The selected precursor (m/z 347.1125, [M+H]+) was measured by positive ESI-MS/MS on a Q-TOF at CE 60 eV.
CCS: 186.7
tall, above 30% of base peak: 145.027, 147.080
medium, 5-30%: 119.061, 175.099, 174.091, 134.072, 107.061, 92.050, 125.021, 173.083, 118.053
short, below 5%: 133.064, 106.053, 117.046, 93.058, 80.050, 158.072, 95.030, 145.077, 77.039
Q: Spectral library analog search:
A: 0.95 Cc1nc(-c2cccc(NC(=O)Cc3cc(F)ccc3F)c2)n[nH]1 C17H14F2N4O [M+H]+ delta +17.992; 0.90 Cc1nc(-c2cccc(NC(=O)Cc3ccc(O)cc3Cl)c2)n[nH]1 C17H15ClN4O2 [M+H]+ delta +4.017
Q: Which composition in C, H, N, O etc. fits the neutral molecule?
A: C17H13F3N4O
Q: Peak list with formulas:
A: 145.027 C7H4F3+
Q: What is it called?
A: N-[3-(5-methyl-1H-1,2,4-triazol-3-yl)phenyl]-2-(2,4,5-trifluorophenyl)acetamide
Q: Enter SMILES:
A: Cc1nc(-c2cccc(NC(=O)Cc3cc(F)c(F)cc3F)c2)n[nH]1
